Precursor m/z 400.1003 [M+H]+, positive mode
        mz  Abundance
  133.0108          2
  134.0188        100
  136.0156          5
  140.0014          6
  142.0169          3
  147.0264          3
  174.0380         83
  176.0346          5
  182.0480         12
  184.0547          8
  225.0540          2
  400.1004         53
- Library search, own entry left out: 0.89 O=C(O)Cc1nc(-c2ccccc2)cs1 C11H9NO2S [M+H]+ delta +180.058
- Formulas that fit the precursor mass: C24H17NO3S (+0.3 ppm), C16H18F5NO3S (+0.7 ppm), C19H18ClN5OS (+2.4 ppm), C11H17Cl2F2N9O (+7.3 ppm); 179 CHNOPSFCl formulas within 10 ppm
- Deduce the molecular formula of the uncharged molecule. C19H18ClN5OS
- Which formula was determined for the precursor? C19H19ClN5OS+
- Which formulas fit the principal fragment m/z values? 182.0480 C8H9ClN3+, 174.0380 C10H8NS+, 140.0014 C5H3ClN3+
- Annotation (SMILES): O=C(NCc1nc(-c2ccccc2)cs1)c1nc(N2CCCC2)ncc1Cl
- Instrument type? Bruker timsTOF Pro 2
- Which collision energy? stepped 20/40/60 eV
- Collision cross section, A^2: 197.6
